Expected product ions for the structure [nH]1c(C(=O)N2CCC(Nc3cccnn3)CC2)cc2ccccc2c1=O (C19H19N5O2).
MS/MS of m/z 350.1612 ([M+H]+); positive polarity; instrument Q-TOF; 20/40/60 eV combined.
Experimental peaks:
Ion m/z	89.0395	96.0565	117.0343	144.0451	158.0608	162.0557	172.0397	250.0620	255.1134	267.0882	350.1624
I(rel)	16	5	5	80	6	3	32	5	7	9	100
